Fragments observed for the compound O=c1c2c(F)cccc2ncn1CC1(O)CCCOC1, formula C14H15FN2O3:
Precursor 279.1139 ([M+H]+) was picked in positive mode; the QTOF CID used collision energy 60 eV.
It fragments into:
83.030 / 7%, 90.034 / 37%, 95.030 / 4%, 100.019 / 5%, 110.041 / 44%, 117.045 / 8%, 118.029 / 2%, 120.025 / 15%, 122.041 / 4%, 138.036 / 75%, 145.041 / 7%, 147.036 / 13%, 148.021 / 94%, 165.047 / 100%
